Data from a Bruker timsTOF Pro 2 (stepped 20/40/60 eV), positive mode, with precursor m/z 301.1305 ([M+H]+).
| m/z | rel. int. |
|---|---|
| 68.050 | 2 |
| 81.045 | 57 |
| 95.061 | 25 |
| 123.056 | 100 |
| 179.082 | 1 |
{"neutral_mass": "300.1222", "precursor_ion": "C15H17N4O3+", "fragments": "95.061 C5H7N2+; 81.045 C4H5N2+", "formula": "C15H16N4O3", "rdbe": "10", "groups": "methoxy; benzene ring; imidazole", "smiles": "COc1ccc(-c2noc(CCc3c[nH]cn3)n2)c(OC)c1"}
